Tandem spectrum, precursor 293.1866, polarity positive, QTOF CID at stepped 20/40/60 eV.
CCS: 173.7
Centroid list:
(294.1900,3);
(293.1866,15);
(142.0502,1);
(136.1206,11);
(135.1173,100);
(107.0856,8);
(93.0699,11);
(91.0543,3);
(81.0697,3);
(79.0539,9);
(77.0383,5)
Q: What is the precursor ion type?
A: [M+H]+
Q: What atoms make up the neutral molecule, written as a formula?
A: C16H24N2O3
Q: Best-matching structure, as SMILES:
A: C1CN(CCC(=O)NC23CC4CC(CC(C4)C2)C3)C(=O)O1
